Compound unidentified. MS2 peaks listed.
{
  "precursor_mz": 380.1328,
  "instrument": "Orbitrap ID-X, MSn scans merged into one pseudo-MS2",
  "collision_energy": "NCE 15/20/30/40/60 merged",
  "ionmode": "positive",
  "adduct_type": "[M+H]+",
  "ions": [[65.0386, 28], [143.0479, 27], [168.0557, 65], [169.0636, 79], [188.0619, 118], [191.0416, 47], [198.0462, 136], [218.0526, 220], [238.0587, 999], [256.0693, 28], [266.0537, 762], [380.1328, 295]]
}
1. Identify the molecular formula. C17H16F3N5O2
2. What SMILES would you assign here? O=C1CC(CNC(=O)c2cccc(Nc3nccc(C(F)(F)F)n3)c2)CN1
